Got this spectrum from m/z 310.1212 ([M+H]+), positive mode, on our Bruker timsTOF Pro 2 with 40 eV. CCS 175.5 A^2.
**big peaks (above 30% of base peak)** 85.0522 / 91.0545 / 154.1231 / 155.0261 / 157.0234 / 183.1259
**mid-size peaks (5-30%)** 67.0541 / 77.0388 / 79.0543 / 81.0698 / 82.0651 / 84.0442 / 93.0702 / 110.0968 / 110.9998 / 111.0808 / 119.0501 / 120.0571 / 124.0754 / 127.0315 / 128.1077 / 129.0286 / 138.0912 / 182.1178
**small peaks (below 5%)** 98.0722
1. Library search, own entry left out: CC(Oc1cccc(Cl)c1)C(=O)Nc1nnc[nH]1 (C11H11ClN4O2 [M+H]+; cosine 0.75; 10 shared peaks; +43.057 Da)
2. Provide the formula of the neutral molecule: C16H20ClNO3
3. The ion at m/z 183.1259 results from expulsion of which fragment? C6H4ClO
4. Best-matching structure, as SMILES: CC(Oc1cccc(Cl)c1)C(=O)N1CC2(CCOCC2)C1
